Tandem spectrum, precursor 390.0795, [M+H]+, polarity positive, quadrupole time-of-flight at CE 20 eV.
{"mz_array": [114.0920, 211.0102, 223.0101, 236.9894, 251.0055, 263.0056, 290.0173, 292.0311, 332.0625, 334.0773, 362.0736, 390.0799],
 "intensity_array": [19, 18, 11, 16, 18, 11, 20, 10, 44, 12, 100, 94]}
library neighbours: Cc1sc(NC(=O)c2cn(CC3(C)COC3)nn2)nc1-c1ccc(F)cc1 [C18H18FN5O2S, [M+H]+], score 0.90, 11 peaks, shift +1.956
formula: C17H16ClN5O2S
groups: amide; benzene ring; thiazole; aryl chloride
name: N-[4-(2-chlorophenyl)-1,3-thiazol-2-yl]-1-[(3-methyloxetan-3-yl)methyl]-1H-1,2,3-triazole-4-carboxamide
smiles: CC1(Cn2cc(C(=O)Nc3nc(-c4ccccc4Cl)cs3)nn2)COC1
